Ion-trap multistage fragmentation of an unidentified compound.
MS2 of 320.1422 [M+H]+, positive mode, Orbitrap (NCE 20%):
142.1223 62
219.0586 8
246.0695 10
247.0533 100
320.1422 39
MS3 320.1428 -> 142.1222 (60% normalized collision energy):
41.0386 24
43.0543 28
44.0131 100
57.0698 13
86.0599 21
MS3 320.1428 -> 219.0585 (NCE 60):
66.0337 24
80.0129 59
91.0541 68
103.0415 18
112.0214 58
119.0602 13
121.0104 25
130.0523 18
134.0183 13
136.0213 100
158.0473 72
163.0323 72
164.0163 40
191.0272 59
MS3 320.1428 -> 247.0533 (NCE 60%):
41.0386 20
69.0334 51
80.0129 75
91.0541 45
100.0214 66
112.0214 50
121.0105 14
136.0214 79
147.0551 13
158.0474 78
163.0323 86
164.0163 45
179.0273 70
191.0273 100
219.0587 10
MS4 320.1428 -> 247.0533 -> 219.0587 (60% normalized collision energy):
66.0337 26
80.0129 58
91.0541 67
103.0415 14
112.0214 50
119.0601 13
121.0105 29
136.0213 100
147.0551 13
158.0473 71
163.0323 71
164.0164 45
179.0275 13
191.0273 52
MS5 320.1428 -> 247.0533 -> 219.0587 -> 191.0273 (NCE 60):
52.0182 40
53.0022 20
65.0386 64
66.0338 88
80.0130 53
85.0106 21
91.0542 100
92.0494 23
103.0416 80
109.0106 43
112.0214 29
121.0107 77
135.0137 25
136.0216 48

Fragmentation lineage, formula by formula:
C16H22N3O2S+ -(C8H6N2OS)-> C8H16NO+
C16H22N3O2S+ -(C5H11NO)-> C11H11N2OS+
C16H22N3O2S+ -(C4H11N)-> C12H11N2O2S+ -(CO)-> C11H11N2OS+ -(C2H4)-> C9H7N2OS+
{"formula": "C16H21N3O2S", "smiles": "CCC(C)NC(=O)CCCn1nc(-c2cccs2)ccc1=O"}
